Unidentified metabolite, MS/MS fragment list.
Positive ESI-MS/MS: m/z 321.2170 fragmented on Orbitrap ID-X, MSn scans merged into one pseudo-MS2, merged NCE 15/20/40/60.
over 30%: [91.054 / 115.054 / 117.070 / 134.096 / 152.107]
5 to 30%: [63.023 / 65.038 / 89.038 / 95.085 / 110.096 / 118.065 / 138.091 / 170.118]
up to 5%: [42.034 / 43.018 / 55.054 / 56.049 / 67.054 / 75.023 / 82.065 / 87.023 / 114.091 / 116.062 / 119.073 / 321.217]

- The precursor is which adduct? [M+H]+
- neutral_monoisotopic_mass: 320.2100
- Precursor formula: C18H29N2O3+
- Which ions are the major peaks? 152.107 C9H14NO+, 134.096 C9H12N+, 117.070 C9H9+, 115.054 C9H7+, 91.054 C7H7+
- Any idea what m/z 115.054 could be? C9H7+
- For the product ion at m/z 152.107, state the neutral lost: C9H15NO2
- Peaks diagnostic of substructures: 91.054 = benzyl/tropylium
- Elemental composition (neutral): C18H28N2O3
- Number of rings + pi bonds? 6
- Which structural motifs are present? amide, alcohol, methoxy, secondary amine, benzene ring, pyrrolidine
- Molecular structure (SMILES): COC(C1CCCN1)C(C)C(=O)NC(C)C(O)c1ccccc1
- Identify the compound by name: Dap-NE
